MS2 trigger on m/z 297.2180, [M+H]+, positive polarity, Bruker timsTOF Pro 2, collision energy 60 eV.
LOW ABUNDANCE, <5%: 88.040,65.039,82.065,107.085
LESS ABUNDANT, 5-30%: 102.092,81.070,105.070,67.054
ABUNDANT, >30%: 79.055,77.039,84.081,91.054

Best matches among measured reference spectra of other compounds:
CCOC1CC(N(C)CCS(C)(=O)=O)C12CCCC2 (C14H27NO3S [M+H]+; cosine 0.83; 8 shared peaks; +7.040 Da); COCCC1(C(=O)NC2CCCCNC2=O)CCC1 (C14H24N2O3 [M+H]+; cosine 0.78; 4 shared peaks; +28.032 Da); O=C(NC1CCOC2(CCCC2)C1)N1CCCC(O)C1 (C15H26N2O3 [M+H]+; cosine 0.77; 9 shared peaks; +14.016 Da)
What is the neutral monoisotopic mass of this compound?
296.2100
Which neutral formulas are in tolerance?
C9H28N8OS (+0.2 ppm), C16H28N2O3 (+2.5 ppm), C16H31ClF2 (+8.4 ppm), C11H26F2N6O (-9.8 ppm); 11 CHNOPSFCl formulas within 10 ppm
Which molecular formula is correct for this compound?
C16H28N2O3
What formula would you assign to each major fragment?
102.092 C5H12NO+; 91.054 C7H7+; 84.081 C5H10N+; 79.055 C6H7+; 77.039 C6H5+
Connectivity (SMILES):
CCOC1CC(NC(=O)N(CCO)C2CC2)C12CCCC2
